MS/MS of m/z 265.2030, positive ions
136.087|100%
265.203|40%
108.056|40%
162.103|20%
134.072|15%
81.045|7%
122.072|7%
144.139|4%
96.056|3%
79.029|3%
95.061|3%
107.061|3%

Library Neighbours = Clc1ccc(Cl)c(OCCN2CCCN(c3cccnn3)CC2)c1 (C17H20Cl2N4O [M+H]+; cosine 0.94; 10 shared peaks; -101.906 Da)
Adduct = [M+H]+
Neutral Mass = 264.1950
Formula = C14H24N4O
Fragments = 162.103 C9H12N3+, 136.087 C7H10N3+, 134.072 C7H8N3+, 108.056 C5H6N3+, 81.045 C4H5N2+
Smiles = CC(C)C(O)CN1CCCN(c2cccnn2)CC1
Instrument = Bruker timsTOF Pro 2
Collision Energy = stepped 20/40/60 eV
Ccs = 158.3
